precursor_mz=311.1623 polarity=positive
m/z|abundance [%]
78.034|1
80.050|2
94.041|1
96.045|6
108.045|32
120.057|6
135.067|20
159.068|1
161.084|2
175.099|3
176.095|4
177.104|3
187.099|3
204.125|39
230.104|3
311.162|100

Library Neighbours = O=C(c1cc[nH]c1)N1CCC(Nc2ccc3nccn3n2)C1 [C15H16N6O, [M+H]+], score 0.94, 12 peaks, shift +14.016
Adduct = [M+H]+
Formula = C16H18N6O
Fragments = 204.125 C10H14N5+, 135.067 C6H7N4+, 108.045 C6H6NO+
Smiles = Cc1c[nH]cc1C(=O)N1CCC(Nc2ccc3nccn3n2)C1
Instrument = Bruker timsTOF Pro 2
Collision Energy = 20/40/60 eV combined
Ccs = 177.8
